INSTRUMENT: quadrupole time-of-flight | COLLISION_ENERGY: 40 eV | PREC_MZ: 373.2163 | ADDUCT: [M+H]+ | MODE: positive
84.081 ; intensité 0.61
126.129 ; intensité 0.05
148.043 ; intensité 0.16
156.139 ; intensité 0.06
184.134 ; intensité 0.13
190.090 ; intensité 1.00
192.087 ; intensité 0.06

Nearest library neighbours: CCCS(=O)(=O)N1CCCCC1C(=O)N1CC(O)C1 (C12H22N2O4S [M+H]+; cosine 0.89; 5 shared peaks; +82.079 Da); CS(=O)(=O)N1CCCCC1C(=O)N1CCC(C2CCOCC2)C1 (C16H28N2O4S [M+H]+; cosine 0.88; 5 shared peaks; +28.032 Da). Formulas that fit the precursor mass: C15H33FN2O5S (-1.1 ppm), C18H32N2O4S (+2.0 ppm), C15H30F2N2O6 (+4.9 ppm), C11H29FN8O3S (+6.1 ppm); 56 CHNOPSFCl formulas within 10 ppm. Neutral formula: C18H32N2O4S. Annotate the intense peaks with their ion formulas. 190.090 C8H16NO2S+, 184.134 C10H18NO2+, 156.139 C9H18NO+, 148.043 C5H10NO2S+, 84.081 C5H10N+. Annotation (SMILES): CCCS(=O)(=O)N1CCCCC1C(=O)N1CCCC2(CCOCC2)C1.
